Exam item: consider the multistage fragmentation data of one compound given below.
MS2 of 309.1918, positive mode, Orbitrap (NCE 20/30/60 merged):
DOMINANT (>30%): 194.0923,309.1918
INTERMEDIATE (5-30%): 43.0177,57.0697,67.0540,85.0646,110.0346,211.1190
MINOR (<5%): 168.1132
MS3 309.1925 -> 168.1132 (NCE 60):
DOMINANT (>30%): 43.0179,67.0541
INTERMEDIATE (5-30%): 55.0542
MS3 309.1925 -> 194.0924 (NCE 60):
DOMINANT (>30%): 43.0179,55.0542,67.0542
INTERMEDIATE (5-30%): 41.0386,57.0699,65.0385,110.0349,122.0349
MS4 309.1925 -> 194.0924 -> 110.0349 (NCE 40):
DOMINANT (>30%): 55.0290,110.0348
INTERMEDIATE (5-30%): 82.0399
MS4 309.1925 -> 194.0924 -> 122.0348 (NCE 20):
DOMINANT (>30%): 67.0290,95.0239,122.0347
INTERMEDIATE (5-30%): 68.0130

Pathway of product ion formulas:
C15H25N4O3+ -(C7H11NO2)-> C8H14N3O+
C15H25N4O3+ -(C6H13NO)-> C9H12N3O2+ -(C5H8O)-> C4H4N3O+
C15H25N4O3+ -(C6H13NO)-> C9H12N3O2+ -(C4H8O)-> C5H4N3O+
{"adduct": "[M+H]+", "formula": "C15H24N4O3", "smiles": "O=C(Nc1cnn(CC2CCCO2)c1)NC1CCC(O)CC1"}
